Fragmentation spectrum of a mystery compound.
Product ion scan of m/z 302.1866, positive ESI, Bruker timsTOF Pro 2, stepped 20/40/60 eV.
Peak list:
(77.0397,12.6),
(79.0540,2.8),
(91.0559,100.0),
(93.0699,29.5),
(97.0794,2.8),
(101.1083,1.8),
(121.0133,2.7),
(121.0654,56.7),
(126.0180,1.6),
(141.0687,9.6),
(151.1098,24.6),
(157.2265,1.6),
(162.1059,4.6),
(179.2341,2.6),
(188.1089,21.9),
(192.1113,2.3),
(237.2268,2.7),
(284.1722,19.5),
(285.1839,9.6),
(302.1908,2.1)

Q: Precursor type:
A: [M+H]+
Q: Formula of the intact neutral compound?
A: C17H23N3O2
Q: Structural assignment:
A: Cc1c(C2OCCC2NCc2ccc(CO)cc2)cnn1C
